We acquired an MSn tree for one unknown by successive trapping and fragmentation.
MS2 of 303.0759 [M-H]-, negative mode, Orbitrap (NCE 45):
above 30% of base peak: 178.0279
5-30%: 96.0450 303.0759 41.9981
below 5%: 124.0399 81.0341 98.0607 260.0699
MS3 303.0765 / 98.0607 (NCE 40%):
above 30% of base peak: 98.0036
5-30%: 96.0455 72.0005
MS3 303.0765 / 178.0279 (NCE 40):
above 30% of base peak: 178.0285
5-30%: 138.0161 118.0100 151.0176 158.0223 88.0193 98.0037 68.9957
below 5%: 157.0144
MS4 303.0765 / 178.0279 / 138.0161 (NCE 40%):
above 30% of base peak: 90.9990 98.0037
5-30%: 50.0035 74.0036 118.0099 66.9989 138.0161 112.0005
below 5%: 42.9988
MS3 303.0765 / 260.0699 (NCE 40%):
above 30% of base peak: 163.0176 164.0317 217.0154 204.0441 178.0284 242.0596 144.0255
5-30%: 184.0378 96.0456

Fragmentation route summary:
C13H11F4N2O2-, minus C8H3F4NO gives C5H8NO-
C13H11F4N2O2-, minus C6H7NO2 gives C7H4F4N-, minus F2H2 gives C7H2F2N-
C13H11F4N2O2-, minus CHNO gives C12H10F4NO-
What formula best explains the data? C13H12F4N2O2
Any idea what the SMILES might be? O=C1CCCC(C(=O)Nc2ccc(F)c(C(F)(F)F)c2)N1
